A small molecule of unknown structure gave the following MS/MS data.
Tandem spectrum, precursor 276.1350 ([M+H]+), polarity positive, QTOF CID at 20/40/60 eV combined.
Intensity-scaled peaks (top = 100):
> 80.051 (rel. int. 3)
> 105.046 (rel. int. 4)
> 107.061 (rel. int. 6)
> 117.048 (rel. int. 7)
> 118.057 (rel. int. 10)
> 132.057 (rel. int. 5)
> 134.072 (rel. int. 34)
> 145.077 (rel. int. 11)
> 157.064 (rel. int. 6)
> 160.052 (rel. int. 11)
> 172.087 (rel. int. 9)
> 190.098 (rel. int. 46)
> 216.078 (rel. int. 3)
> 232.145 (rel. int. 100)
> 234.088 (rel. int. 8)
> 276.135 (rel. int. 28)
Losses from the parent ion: CO2 (carbon dioxide) to 232.145
Formula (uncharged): C14H17N3O3
Q: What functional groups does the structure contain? carboxylic acid; amide; benzene ring; pyrazole
Elucidated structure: CC(C(=O)O)C(=O)Nc1ccc2cn(C(C)C)nc2c1
